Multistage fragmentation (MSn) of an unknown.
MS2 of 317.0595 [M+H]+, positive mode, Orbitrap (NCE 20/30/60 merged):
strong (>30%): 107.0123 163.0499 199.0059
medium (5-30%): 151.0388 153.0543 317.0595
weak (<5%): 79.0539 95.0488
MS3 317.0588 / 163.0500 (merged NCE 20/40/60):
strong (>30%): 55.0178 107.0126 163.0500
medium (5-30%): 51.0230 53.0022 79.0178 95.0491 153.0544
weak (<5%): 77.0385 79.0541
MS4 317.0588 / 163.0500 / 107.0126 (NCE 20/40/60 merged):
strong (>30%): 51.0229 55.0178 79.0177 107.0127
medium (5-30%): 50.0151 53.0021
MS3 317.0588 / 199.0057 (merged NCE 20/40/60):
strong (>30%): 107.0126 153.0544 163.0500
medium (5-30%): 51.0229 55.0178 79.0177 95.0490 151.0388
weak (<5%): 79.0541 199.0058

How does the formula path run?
C15H13N2O4S+, minus C7H6N2 gives C8H7O4S+
Formula: C15H12N2O4S
Smiles: C1COc2cc(S(=O)(=O)n3cnc4ccccc43)ccc2O1
